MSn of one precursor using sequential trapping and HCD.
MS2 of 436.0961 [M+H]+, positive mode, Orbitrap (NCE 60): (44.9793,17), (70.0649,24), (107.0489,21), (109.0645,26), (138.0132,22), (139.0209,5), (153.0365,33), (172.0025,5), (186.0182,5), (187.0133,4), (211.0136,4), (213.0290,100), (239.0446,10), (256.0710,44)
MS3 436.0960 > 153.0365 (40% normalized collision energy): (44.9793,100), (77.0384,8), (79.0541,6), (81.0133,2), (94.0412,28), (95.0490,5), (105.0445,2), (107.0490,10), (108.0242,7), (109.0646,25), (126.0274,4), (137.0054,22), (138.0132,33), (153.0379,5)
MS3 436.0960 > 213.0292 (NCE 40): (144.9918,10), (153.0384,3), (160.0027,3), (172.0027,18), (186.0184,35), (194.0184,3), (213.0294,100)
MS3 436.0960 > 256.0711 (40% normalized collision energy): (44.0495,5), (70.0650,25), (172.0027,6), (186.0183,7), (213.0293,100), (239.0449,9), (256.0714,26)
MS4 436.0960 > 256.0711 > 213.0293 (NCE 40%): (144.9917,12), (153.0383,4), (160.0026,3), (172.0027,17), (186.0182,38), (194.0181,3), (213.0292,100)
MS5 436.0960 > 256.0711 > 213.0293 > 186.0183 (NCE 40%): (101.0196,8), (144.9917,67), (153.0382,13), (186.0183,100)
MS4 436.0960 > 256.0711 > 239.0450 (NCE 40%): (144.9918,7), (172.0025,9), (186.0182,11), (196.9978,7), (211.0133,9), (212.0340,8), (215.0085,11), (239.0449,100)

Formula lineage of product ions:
C20H20F2N3O2S2+ -(C12H11F2N3OS)-> C8H9OS+
C20H20F2N3O2S2+ -(C11H13NO2S)-> C9H7F2N2S+
C20H20F2N3O2S2+ -(C9H8O2S)-> C11H12F2N3S+ -(C2H5N)-> C9H7F2N2S+ -(CHN)-> C8H6F2NS+
C20H20F2N3O2S2+ -(C9H8O2S)-> C11H12F2N3S+ -(H3N)-> C11H9F2N2S+
1. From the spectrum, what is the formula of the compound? C20H19F2N3O2S2
2. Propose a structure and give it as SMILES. COc1ccc(SCC(=O)N2CCN(c3nc4c(F)cc(F)cc4s3)CC2)cc1
